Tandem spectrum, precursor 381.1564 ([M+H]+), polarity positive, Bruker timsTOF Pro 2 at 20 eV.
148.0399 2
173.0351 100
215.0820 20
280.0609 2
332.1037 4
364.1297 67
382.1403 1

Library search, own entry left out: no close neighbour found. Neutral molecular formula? C20H20N4O4. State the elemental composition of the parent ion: C20H21N4O4+. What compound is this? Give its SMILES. COc1ccc(C(N)=O)cc1NC(=O)c1ccccc1-c1nc(C(C)C)no1. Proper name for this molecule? 4-methoxy-3-{2-[3-(propan-2-yl)-1,2,4-oxadiazol-5-yl]benzamido}benzamide.
